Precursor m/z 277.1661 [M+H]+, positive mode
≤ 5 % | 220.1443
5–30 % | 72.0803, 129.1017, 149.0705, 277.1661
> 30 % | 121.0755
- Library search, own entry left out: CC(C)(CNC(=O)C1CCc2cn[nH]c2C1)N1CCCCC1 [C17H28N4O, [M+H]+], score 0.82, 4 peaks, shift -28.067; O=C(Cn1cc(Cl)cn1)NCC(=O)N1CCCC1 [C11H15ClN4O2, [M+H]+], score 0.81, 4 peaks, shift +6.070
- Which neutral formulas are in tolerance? C14H20N4O2 (+0.7 ppm), C14H28OS2 (+2.4 ppm), C11H21FN4O3 (-3.4 ppm), C9H21ClN8 (+3.8 ppm)
- Identify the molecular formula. C14H20N4O2
- Unsaturation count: 7
- Which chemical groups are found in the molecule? amide; lactam; piperazine; pyrazole
- Candidate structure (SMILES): CC1CN(C(=O)C2CCCc3[nH]ncc32)CC(=O)N1C
- MS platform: Orbitrap ID-X
- CE: NCE 30%
